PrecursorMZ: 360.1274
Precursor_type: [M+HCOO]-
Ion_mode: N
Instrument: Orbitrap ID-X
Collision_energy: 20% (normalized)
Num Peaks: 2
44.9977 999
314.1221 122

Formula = C18H21NO2S
Neutral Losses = CH2O2 (formic acid from the adduct) to 314.1221
Smiles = Cc1cccc(CC(=O)NCC2(O)CCCc3sccc32)c1
